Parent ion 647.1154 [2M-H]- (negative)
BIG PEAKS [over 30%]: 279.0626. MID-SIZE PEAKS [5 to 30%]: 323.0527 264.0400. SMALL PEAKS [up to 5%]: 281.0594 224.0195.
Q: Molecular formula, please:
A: C14H16N2O3S2
Q: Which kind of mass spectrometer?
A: Bruker timsTOF Pro 2
Q: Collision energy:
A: 40 eV
Q: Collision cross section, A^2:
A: 254.2
